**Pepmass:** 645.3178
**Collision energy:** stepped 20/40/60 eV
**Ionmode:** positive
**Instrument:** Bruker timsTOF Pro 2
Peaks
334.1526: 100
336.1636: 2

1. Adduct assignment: [2M+Na]+
2. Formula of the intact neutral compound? C18H21N3O2
3. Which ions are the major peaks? 334.1526 C18H21N3NaO2+
